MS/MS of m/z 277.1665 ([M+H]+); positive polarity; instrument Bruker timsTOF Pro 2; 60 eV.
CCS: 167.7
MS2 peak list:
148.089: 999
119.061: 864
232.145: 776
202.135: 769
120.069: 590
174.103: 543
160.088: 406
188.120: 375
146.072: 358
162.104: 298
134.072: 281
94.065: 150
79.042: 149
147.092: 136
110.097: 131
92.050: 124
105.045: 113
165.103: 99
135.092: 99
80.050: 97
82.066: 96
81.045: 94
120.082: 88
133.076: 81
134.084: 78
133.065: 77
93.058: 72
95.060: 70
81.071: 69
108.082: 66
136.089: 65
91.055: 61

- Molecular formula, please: C14H20N4O2
- Deduced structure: NC(=O)C(O)C1CCN(c2ccnc(C3CC3)n2)CC1
